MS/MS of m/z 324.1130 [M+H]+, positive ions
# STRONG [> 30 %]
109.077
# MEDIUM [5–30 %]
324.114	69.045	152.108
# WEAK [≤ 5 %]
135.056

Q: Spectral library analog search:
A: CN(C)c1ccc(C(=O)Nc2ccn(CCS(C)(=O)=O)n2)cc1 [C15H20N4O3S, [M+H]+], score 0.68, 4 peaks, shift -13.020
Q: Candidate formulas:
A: C13H17N5O3S (+1.6 ppm), C10H15F2N5O5 (+4.9 ppm), C10H19Cl2N7O (+9.0 ppm); 56 CHNOPSFCl formulas within 10 ppm
Q: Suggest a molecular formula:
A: C13H17N5O3S
Q: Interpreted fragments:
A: 109.077 C6H9N2+; 69.045 C3H5N2+
Q: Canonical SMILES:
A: CNS(=O)(=O)c1ccc(C(=O)NC(C)(C)c2ncc[nH]2)cn1
Q: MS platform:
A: Bruker timsTOF Pro 2
Q: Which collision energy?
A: 20/40/60 eV combined
Q: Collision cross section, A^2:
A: 184.6
